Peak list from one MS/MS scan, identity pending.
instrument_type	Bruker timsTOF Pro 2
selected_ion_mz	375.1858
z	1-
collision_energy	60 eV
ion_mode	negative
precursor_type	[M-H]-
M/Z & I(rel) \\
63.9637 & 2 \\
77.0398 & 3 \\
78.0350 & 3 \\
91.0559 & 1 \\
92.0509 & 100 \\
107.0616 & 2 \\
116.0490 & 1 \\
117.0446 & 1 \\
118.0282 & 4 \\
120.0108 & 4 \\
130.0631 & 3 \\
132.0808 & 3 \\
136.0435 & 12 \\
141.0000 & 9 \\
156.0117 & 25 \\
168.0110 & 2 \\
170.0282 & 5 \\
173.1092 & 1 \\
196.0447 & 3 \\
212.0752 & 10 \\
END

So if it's [M-H]-, the molecule itself is 375.1858 + 1.0073 = 376.1931 Da.
Exam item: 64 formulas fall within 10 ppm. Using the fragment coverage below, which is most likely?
C19H28N4O2S -0.6 ppm, 100%
C16H29FN4O3S -3.6 ppm, 100%
C20H29N2O3P +4.0 ppm, 99%
C17H33N2O3PS -5.0 ppm, 100%
Fragment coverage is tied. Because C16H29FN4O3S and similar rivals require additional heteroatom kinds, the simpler C19H28N4O2S is chosen (-0.6 ppm; RDBE 8).
Product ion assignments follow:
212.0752 C10H14NO2S-, loss of C9H13N3
156.0117 C6H6NO2S-, loss of C13H21N3
141.0000 C6H5O2S-, loss of C13H22N4
136.0435 C4H10NO2S-, loss of C15H17N3
92.0509 C6H6N-, loss of C13H21N3O2S
Note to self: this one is C(C)(C)(C)NS(=O)(=O)c1ccccc1CNCc1cnccc1N(C)C, C19H28N4O2S.
